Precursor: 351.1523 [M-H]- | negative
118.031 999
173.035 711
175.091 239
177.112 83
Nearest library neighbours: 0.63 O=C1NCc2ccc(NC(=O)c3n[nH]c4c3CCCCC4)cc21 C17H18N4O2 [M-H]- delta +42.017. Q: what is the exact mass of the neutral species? 352.1587. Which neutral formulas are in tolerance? C21H21FN2O2 (+2.5 ppm), C14H29N2O4PS (+2.9 ppm), C11H25FN8S2 (-9.0 ppm); 57 CHNOPSFCl formulas within 10 ppm. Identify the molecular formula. C21H21FN2O2. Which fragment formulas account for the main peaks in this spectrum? 173.035 C9H5N2O2-. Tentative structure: O=C1NCc2ccc(NC(=O)C3(c4cccc(F)c4)CCCCC3)cc21. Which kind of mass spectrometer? Bruker timsTOF Pro 2. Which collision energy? 60 eV. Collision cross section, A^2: 190.2.
